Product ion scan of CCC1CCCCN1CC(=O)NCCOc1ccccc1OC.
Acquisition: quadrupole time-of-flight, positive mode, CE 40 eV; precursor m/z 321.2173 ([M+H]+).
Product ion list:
mz,intensity,formula
126.128,999,C8H16N+
98.097,151,C6H12N+
84.081,88,C5H10N+
95.086,41,C7H11+
Collision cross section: 175.7
